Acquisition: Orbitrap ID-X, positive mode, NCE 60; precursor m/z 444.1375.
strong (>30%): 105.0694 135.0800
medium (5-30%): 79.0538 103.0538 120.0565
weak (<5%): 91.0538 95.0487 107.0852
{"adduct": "[M+H]+", "neutral_mass": "443.1304", "precursor_ion": "C25H22N3O3S+", "fragments": "135.0800 C9H11O+, 105.0694 C8H9+, 79.0538 C6H7+", "diagnostic_ions": "91.0538 = benzyl/tropylium", "formula": "C25H21N3O3S", "rdbe": "17", "groups": "methoxy; benzene ring; pyridine; thiophene; pyrimidine", "smiles": "COc1ccc(CCn2c(-c3cccs3)nc3c(c(=O)c4ccccc4n3C)c2=O)cc1"}
